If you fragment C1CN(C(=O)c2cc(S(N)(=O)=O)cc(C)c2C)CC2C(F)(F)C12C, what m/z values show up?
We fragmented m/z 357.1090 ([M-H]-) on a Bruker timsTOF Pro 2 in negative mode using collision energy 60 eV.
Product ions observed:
79.9817 999
183.0357 237
173.0718 187
184.0437 181
307.1131 168
78.9737 143
237.0337 113
159.0687 105
158.0605 105
120.0815 97
211.1003 89
291.0808 76
226.1237 71
212.1079 58
145.0771 50
77.9655 49
